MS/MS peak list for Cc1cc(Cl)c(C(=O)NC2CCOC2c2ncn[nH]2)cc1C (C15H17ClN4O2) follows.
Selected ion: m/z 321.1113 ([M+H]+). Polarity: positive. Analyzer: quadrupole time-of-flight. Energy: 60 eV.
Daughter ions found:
Intense (> 30 %): m/z 77.039	103.055	139.032	167.028
Moderate (5–30 %): m/z 102.047
Faint (≤ 5 %): m/z 137.017
